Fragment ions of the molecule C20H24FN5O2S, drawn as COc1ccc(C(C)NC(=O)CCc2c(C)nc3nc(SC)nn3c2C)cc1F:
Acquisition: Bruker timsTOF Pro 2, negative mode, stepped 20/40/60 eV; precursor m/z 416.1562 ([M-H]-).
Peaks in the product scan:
abundant, >30%: m/z 221.0868 [C10H13N4S-] 416.1569 [C20H23FN5O2S-]
less abundant, 5-30%: m/z 146.0597 [C9H8NO-] 152.0515 [C8H7FNO-] 159.0681 [C8H7N4-] 178.0315 [C9H5FNO2-] 191.0398 [C8H7N4S-] 193.0550 [C8H9N4S-] 206.0633 [C11H9FNO2-] 247.0670
Collision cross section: 190.4
